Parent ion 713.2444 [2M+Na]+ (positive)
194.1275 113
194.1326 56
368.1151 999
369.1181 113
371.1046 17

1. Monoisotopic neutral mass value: 345.1259
2. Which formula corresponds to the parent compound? C16H19N5O2S
3. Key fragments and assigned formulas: 368.1151 C16H19N5NaO2S+
4. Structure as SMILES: CC(c1nc(-c2cccs2)no1)N1CCOC(Cn2cccn2)C1
5. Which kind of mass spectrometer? Bruker timsTOF Pro 2
6. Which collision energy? stepped 20/40/60 eV
